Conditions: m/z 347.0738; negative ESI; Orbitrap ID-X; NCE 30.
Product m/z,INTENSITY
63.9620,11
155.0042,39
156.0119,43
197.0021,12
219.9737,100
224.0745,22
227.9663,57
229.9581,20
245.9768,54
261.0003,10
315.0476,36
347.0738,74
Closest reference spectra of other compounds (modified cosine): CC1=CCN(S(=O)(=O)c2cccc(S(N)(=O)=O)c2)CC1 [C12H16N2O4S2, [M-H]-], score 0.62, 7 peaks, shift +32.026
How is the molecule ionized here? [M-H]-
MolecularFormula: C13H20N2O5S2
Enter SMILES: COC1CC(NS(=O)(=O)c2cccc(S(N)(=O)=O)c2)C1(C)C
